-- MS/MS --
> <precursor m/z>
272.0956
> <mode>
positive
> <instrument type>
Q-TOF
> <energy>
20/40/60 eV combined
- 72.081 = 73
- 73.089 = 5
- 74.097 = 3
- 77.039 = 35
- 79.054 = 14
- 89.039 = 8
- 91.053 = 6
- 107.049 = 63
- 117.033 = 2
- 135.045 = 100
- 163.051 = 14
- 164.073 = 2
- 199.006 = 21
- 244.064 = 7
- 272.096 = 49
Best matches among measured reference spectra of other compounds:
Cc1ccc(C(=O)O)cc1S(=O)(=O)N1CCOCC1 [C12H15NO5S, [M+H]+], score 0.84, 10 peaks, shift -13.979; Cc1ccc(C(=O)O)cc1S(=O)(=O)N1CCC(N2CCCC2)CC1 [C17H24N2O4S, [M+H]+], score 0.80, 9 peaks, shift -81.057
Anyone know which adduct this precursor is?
[M+H]+
Exact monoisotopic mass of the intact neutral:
271.0878
Formulas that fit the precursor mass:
C10H11F2N5O2 (+0.9 ppm), C12H17NO4S (+1.8 ppm), C15H14ClN3 (+2.6 ppm), C7H12F3N5O3 (-3.3 ppm), C14H19Cl2N (-4.2 ppm); 23 CHNOPSFCl formulas within 10 ppm
Molecular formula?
C12H17NO4S
Q: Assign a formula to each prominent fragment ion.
199.006 C8H7O4S+; 135.045 C8H7O2+; 107.049 C7H7O+; 77.039 C6H5+; 72.081 C4H10N+
Are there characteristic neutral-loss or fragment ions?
77.039 = phenyl
Functional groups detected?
carboxylic acid, sulfonamide, benzene ring
SMILES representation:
CCN(CC)S(=O)(=O)c1cc(C(=O)O)ccc1C
Compound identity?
3-(diethylsulfamoyl)-4-methylbenzoic acid
